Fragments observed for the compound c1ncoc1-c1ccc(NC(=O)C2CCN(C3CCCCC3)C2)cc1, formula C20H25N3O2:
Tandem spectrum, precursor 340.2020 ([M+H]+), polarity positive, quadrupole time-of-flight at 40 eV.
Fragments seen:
MZ         RA %
---------------------
70.0666    10
83.0868    5
98.0612    62
133.0769   6
159.0561   9
161.0720   100
173.0718   12
180.1394   47
211.0876   6
213.1028   5
229.0981   31
240.1140   15
258.1245   11
322.1920   4
340.2032   7
